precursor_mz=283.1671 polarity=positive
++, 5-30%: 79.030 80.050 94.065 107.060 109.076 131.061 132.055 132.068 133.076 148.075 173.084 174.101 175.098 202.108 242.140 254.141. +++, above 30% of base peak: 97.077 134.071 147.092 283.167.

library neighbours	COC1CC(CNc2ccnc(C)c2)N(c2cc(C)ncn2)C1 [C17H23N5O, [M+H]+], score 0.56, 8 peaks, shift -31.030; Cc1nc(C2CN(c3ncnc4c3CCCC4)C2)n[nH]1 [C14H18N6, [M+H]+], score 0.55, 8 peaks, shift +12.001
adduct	[M+H]+
candidate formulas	C15H18N6 (+1.9 ppm), C14H22F4O (-3.0 ppm), C9H23ClN6O2 (+9.6 ppm); 18 CHNOPSFCl formulas within 10 ppm
formula	C15H18N6
groups	nitrile; piperidine; pyrazole
smiles	Cc1cc(C)n(-c2ccc(N3CCC(C#N)CC3)nn2)n1
instrument	Bruker timsTOF Pro 2
collision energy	40 eV
ccs	174.3
